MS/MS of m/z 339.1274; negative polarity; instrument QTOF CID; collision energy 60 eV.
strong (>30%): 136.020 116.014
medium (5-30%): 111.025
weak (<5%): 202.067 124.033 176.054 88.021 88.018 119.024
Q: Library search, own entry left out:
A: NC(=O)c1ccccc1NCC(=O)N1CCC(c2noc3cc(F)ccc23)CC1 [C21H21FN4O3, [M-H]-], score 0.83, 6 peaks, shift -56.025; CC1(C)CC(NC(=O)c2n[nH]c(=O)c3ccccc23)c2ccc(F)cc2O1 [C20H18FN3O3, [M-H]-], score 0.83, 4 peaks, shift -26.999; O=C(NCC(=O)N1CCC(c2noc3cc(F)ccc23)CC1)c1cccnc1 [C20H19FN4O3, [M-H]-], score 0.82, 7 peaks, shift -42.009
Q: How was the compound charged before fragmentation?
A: [M-H]-
Q: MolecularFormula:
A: C18H17FN4O2
Q: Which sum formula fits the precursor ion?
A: C18H16FN4O2-
Q: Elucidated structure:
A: O=C(Cc1cncnc1)N1CCC(c2noc3cc(F)ccc23)CC1
Q: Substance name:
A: 1-[4-(6-fluoro-1,2-benzoxazol-3-yl)piperidin-1-yl]-2-(pyrimidin-5-yl)ethan-1-one
